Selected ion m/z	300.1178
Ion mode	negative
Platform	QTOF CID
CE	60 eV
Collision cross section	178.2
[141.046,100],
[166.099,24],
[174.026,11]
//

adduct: [M-H]-
neutral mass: 301.1249
formula: C16H19N3OS
fragments: 174.026 C9H6N2S-
smiles: s1c(-c2ccccc2)cnc1NC(=O)C1CCN(C)CC1
